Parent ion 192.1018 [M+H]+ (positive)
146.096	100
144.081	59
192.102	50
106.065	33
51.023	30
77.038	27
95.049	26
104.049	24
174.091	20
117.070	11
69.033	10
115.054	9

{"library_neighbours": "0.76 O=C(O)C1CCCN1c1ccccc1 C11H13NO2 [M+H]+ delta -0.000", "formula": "C11H13NO2", "fragments": "146.096 C10H12N+; 144.081 C10H10N+; 106.065 C7H8N+; 77.038 C6H5+; 51.023 C4H3+", "diagnostic_ions": "77.038 = phenyl", "smiles": "O=C(O)C1CCN(c2ccccc2)C1", "instrument": "Orbitrap ID-X, MSn scans merged into one pseudo-MS2", "collision_energy": "NCE 15/20/40/45/60 merged"}
